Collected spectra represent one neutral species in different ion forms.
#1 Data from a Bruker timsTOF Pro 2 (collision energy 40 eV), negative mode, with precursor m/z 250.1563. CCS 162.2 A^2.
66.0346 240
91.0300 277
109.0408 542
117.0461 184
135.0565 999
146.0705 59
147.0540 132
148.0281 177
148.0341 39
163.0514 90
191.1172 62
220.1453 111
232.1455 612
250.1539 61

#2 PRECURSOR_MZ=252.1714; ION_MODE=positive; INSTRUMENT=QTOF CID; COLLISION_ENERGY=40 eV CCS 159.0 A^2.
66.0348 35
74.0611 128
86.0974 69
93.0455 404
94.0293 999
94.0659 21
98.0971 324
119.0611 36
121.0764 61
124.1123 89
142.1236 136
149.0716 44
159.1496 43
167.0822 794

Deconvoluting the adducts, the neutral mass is 251.1636 from 250.1563 as [M-H]-, 251.1641 from 252.1714 as [M+H]+.
FORMULA: C13H21N3O2
FRAGMENTS: from the [M-H]- precursor, 232.1455 C13H18N3O-; 135.0565 C7H7N2O-; 109.0408 C5H5N2O-; 91.0300 C5H3N2-; 66.0346 C4H4N-
NAME: N-[1-hydroxy-3-(piperidin-1-yl)propan-2-yl]-1H-pyrrole-2-carboxamide
SMILES: O=C(NC(CO)CN1CCCCC1)c1ccc[nH]1
